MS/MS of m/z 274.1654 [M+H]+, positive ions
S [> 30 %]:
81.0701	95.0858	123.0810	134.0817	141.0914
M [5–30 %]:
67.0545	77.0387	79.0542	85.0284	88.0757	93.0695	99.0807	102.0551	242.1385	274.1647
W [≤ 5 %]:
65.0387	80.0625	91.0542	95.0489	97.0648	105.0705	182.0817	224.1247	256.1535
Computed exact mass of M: 273.1576
Give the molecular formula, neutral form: C13H23NO5
Annotated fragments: 141.0914 C8H13O2+; 134.0817 C5H12NO3+; 123.0810 C8H11O+; 102.0551 C4H8NO2+; 95.0858 C7H11+; 88.0757 C4H10NO+; 81.0701 C6H9+; 79.0542 C6H7+
Assign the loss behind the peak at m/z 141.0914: C5H11NO3
Deduced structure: COCCN(CC(=O)O)C(=O)CCC1CCC(C)O1
Which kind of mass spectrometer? Bruker timsTOF Pro 2
Energy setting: stepped 20/40/60 eV
CCS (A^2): 160.4
